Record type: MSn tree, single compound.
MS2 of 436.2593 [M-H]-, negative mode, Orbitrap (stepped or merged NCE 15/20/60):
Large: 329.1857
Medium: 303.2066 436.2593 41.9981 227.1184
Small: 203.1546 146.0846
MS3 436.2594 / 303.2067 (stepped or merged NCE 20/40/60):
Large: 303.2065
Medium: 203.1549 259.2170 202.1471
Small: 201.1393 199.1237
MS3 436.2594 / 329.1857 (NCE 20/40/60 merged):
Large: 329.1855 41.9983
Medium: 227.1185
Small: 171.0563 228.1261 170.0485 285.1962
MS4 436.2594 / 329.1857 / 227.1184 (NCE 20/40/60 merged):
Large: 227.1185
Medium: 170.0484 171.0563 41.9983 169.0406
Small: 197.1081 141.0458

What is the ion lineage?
C26H34N3O3-, minus C8H7NO gives C18H27N2O2-
C26H34N3O3-, minus C7H9N gives C19H25N2O3-, minus C5H10O2 gives C14H15N2O-
- What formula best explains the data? C26H35N3O3
- Chemical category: Benzene and substituted derivatives / N-phenylureas
- Give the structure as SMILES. CC(C)CN(CC(C)C)c1ccc(C2CC2C(=O)O)cc1NC(=O)Nc1ccc(C)cc1
- Name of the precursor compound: IDO-IN-4
